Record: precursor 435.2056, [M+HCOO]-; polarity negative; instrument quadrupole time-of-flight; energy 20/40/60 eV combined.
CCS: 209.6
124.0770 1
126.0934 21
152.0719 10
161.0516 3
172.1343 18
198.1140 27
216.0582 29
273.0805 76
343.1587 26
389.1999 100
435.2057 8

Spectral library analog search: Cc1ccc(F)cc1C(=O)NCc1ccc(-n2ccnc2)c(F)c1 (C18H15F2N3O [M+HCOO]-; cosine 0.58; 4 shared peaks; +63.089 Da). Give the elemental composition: C20H27FN4O3. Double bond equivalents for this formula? 9. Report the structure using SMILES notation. CCOC1CC(O)(CNC(=O)NCc2ccc(-n3ccnc3)c(F)c2)C1(C)C.
